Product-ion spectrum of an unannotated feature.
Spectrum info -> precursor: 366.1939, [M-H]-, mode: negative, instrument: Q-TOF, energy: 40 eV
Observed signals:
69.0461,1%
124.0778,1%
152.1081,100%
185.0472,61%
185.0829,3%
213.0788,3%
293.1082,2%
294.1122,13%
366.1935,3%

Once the [M-H]- adduct is accounted for, M = 366.1939 + 1.0073 = 367.2012 Da.
Mass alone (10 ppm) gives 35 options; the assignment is C20H25N5O2, error +1.0 ppm, RDBE 11.
Observed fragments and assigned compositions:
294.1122 C16H14N4O2-, loss of C4H10N
185.0472 C9H5N4O-, loss of C11H19NO
152.1081 C9H14NO-, loss of C11H10N4O
Proposed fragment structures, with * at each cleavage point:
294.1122 *Cc1ccc(C(=O)Nc2cccc(-c3nncn3CC)c2)o1
185.0472 *C(=O)Nc1cccc(-c2nncn2*)c1
152.1081 *c1ccc(CN(CC)CC)o1
Annotation: CCN(CC)Cc1ccc(C(=O)Nc2cccc(-c3nncn3CC)c2)o1, C20H25N5O2
